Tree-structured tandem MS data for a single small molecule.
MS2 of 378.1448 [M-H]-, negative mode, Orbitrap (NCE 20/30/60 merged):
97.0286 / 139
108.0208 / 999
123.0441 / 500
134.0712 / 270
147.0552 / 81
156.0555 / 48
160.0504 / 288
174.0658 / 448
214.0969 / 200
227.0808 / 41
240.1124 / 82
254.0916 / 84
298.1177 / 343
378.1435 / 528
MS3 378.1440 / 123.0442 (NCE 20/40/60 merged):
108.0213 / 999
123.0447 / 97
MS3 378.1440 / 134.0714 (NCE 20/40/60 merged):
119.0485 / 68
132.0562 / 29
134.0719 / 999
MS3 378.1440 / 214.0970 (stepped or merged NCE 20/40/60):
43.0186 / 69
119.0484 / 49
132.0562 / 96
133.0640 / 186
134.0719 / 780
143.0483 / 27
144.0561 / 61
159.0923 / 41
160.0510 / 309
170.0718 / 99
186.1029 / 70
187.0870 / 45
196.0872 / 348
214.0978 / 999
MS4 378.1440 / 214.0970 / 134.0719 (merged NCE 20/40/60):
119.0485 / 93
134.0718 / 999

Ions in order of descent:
C21H20N3O4-, minus C14H13N3O2 gives C7H7O2-
C21H20N3O4-, minus C14H12O4 gives C7H8N3-
C21H20N3O4-, minus C9H8O3 gives C12H12N3O-, minus C5H4O gives C7H8N3-
Formula: C21H21N3O4
Smiles: COc1ccccc1OCC(=O)Nc1c(C#N)c(C)c(C)n1Cc1ccco1
